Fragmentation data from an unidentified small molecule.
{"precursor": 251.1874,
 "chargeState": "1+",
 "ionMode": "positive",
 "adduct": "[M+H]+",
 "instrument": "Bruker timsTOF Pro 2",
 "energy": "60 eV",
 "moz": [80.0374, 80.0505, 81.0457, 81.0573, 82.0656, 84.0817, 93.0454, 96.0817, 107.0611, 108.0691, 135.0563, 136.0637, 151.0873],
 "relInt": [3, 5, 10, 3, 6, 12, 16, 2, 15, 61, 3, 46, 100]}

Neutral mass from [M+H]+: 251.1874 - 1.0073 = 250.1801 Da.
5 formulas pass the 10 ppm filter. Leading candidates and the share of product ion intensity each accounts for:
C10H23FN4O2 -1.5 ppm, 6%
C13H22N4O +3.0 ppm, 100%
C11H27N2O2P -3.6 ppm, 6%
C13H22N4O is favoured by the fragmentation data (+3.0 ppm; RDBE 5).
Peak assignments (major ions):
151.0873 C8H11N2O+, loss of C5H12N2
136.0637 C7H8N2O+, loss of C6H15N2
108.0691 C6H8N2+, loss of C7H15N2O
107.0611 C6H7N2+, loss of C7H16N2O
93.0454 C5H5N2+, loss of C8H18N2O
84.0817 C5H10N+, loss of C8H13N3O; tetrahydropyridinium (piperidine type)
82.0656 C5H8N+, loss of C8H15N3O
81.0457 C4H5N2+, loss of C9H18N2O
80.0505 C5H6N+, loss of C8H17N3O
Substructure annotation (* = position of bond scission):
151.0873 *C(=O)c1cc(C(C)C)n(C)n1
82.0656 *C1CCCN(*)C1
81.0457 *c1cc(*)n(C)n1
80.0505 *C1CCCN(*)C1
Output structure CC(C)c1cc(C(=O)N2CCCC(N)C2)nn1C, formula C13H22N4O.
